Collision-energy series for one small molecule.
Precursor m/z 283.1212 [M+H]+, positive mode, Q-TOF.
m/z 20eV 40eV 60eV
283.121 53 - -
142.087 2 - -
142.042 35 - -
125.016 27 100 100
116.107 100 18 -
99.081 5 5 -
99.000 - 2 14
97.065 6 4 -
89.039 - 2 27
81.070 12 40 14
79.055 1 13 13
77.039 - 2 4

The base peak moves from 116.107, C6H14NO+, at the lowest energy to 125.016, C7H6Cl+, at the highest.
Note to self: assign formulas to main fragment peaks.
142.042 C7H9ClN+; 125.016 C7H6Cl+; 116.107 C6H14NO+; 89.039 C7H5+; 81.070 C6H9+; 79.055 C6H7+
Give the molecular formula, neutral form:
C14H19ClN2O2
Molecular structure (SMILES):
O=C(NCc1cccc(Cl)c1)NCC1CCCOC1
